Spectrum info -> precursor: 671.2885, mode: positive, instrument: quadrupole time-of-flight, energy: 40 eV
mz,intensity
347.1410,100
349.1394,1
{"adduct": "[2M+Na]+", "neutral_mass": "324.1508", "formula": "C16H24N2O3S"}
